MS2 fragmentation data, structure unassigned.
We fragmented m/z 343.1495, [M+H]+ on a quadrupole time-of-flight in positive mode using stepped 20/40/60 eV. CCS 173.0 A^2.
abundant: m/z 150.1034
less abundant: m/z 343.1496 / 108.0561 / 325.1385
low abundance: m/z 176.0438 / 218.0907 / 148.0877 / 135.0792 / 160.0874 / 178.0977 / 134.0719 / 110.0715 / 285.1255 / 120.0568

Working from [M+H]+: M = 343.1495 - 1.0073 = 342.1422 Da.
How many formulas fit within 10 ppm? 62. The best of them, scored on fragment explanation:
C14H17F3N6O +1.8 ppm, 99%
C10H19N10O2P -2.3 ppm, 100%
C11H19ClN10O -2.8 ppm, 100%
C16H18N6O3 -5.3 ppm, 100%
Same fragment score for C14H17F3N6O and C16H18N6O3; reported formula C14H17F3N6O (error +1.8 ppm, RDBE 8).
The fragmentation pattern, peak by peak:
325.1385 C14H16F3N6+, loss of water (H2O)
218.0907 C9H11F3N3+, loss of C5H7N3O
176.0438 C6H5F3N3+, loss of C8H13N3O
108.0561 C5H6N3+, loss of C9H12F3N3O
Each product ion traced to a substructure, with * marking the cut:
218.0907 *CCCC(*)Nc1ccn(CC(F)(F)F)n1
176.0438 *C(*)Nc1ccn(CC(F)(F)F)n1
108.0561 *CN(*)c1ccn(C)n1
Spectrum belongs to 1-(1-methyl-1H-pyrazol-3-yl)-3-{[1-(2,2,2-trifluoroethyl)-1H-pyrazol-3-yl]amino}piperidin-2-one (C14H17F3N6O); structure given as Cn1ccc(N2CCCC(Nc3ccn(CC(F)(F)F)n3)C2=O)n1.
